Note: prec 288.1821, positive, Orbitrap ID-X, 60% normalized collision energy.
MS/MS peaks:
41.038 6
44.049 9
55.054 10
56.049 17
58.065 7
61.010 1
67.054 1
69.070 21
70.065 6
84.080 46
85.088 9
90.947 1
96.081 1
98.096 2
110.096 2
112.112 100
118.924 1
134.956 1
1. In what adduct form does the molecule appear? [M+H]+
2. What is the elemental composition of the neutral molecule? C15H21N5O
3. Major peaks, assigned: 112.112 C7H14N+, 84.080 C5H10N+, 69.070 C5H9+
4. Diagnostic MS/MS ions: 84.080 = tetrahydropyridinium (piperidine type)
5. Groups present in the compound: alcohol; tertiary amine; pyridine; piperidine
6. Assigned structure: OCc1cccc(-c2cn(CCN3CCCCC3)nn2)n1
